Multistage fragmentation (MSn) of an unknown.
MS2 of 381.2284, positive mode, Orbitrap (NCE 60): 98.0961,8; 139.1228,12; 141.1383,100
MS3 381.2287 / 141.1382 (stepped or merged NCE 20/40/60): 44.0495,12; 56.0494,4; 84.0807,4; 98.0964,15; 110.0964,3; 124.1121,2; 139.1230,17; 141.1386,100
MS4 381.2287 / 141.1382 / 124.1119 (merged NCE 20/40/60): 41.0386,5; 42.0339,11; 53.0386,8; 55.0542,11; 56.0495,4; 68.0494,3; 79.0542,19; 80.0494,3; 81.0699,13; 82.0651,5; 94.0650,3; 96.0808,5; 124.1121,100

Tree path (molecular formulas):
C22H29N4O2+, minus C14H12N2O2 gives C8H17N2+, minus H3N gives C8H14N+
{"adduct": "[M+H]+", "formula": "C22H28N4O2", "name": "N-({4-[(2-oxo-1,2-dihydropyridin-1-yl)methyl]phenyl}methyl)-octahydro-1H-pyrido[1,2-a]pyrazine-2-carboxamide", "smiles": "O=C(NCc1ccc(Cn2ccccc2=O)cc1)N1CCN2CCCCC2C1"}
